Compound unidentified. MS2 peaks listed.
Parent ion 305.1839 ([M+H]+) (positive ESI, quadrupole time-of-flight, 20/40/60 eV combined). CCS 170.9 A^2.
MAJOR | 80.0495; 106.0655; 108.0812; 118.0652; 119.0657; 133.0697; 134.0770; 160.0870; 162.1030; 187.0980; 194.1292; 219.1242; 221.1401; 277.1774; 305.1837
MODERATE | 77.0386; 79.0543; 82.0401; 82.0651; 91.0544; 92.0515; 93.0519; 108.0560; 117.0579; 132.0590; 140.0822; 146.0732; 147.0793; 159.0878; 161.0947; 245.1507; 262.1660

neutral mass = 304.1760
precursor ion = C13H21N8O+
fragments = 221.1401 C11H17N4O+, 187.0980 C10H11N4+, 162.1030 C9H12N3+
formula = C13H20N8O
rdbe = 8
groups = methoxy; aniline nitrogen; pyrrolidine
smiles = COCc1n[nH]c(C2CN(c3nnnn3C)CC2C2CC2)n1
